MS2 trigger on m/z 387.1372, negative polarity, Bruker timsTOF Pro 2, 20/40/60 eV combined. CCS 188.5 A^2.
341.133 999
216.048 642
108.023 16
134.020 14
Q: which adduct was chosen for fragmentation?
[M+HCOO]-
Mass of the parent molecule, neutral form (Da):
342.1391
Formulas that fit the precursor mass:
C16H20F2N2O4 (-0.3 ppm), C10H22N4O9 (+0.9 ppm), C12H27N2O5PS (+3.4 ppm), C27H18 (-5.4 ppm), C14H19F5N2O2 (+6.8 ppm); 65 CHNOPSFCl formulas within 10 ppm
Proposed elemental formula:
C16H20F2N2O4
Parent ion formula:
C17H21F2N2O6-
Which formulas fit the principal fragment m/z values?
341.133 C16H19F2N2O4-, 216.048 C9H8F2NO3-
Which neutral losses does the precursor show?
CH2O2 (formic acid from the adduct) to 341.133
How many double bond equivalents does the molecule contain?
7
Compound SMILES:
COc1cc(C(=O)NCCC(=O)N2CCCC2)ccc1OC(F)F
